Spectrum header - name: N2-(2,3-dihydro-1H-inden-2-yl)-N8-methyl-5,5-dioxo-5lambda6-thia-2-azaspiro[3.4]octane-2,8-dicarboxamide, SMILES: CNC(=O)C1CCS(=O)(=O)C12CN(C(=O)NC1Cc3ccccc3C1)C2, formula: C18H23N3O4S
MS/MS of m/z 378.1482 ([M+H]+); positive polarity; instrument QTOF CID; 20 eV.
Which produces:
#Mass intensity label
122.0609 0.02 C7H8NO+
137.0843 0.03 C8H11NO+
153.1038 0.04 C8H13N2O+
154.1101 0.02 C8H14N2O+
184.0428 0.02 C8H10NO2S+
188.0382 0.04 C7H10NO3S+
202.0536 0.18 C8H12NO3S+
219.0806 1.00
221.0781 0.06
245.0597 0.09
378.1484 0.10 C18H24N3O4S+
Collision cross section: 189.7
